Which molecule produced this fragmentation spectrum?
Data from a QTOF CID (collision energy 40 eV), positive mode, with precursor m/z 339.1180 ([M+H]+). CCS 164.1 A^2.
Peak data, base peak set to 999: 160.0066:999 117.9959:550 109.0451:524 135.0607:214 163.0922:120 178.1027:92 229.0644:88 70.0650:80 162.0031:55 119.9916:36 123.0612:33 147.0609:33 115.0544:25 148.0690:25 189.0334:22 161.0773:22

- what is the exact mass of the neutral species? 338.1100
- What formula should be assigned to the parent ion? C16H20FN2O3S+
- Interpreted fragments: 163.0922 C11H12F+; 160.0066 C5H6NO3S+; 135.0607 C9H8F+; 117.9959 C3H4NO2S+; 109.0451 C7H6F+
- Note: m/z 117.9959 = C3H4NO2S+
- Seeing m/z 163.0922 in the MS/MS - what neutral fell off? C5H8N2O3S
- Marker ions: 109.0451 = fluorobenzyl; 70.0650 = pyrrolinium (proline/pyrrolidine immonium)
- What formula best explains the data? C16H19FN2O3S
- Unsaturation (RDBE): 8
- Functional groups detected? sulfonamide; benzene ring; pyrrolidine; aryl fluoride
- Compound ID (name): 4-({2-[(3-fluorophenyl)methyl]pyrrolidin-1-yl}sulfonyl)-3,5-dimethyl-1,2-oxazole
- Annotated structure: Cc1noc(C)c1S(=O)(=O)N1CCCC1Cc1cccc(F)c1
